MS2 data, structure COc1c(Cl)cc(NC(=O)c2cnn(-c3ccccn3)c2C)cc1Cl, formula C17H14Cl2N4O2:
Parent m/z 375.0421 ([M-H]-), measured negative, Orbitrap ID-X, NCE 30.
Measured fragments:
```
174.9602 <1.00> (C6H3Cl2NO-)
360.0204 <0.97> (C16H10Cl2N4O2-)
158.0726 <0.22> (C9H8N3-)
189.9837 <0.10> (C7H6Cl2NO-)
317.0143 <0.07>
64.0192 <0.06> (C4H2N-)
93.0459 <0.03> (C5H5N2-)
375.0442 <0.02> (C17H13Cl2N4O2-)
184.0524 <0.02> (C10H6N3O-)
```
